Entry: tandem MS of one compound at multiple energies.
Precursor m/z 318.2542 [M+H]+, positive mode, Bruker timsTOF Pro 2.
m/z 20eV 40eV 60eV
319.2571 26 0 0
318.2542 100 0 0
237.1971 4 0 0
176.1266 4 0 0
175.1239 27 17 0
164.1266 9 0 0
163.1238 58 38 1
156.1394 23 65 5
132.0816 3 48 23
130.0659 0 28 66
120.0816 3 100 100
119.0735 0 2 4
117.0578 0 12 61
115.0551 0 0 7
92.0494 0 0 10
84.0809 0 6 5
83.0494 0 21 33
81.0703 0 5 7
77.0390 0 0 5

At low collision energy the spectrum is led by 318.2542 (C19H32N3O+); at high energy, 120.0816 (C8H10N+) takes over.
Write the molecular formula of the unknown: C19H31N3O. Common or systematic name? {[(2R,3S)-1-methyl-2-(pyridin-3-yl)pyrrolidin-3-yl]methyl}[1-(oxan-4-yl)propan-2-yl]amine. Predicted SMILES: CC(CC1CCOCC1)NCC1CCN(C)C1c1cccnc1.
